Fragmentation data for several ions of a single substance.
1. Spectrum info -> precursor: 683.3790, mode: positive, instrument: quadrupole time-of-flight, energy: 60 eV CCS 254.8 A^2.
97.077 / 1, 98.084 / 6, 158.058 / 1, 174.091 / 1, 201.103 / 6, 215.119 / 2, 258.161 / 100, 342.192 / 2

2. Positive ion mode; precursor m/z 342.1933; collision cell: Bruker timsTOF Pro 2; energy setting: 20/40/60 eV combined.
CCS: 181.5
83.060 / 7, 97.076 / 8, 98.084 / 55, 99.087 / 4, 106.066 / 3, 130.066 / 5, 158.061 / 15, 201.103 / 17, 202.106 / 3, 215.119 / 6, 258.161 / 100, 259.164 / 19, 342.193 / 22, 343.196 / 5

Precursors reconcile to 341.1859 from 683.3790 as [2M+H]+, 341.1860 from 342.1933 as [M+H]+.
Formula	C18H23N5O2
Fragments	from the [2M+H]+ precursor, 258.161 C15H20N3O+, 201.103 C12H13N2O+, 98.084 C5H10N2+
Smiles	Cc1nnc(CN2CCN(C3CCN(c4ccccc4)C3=O)CC2)o1
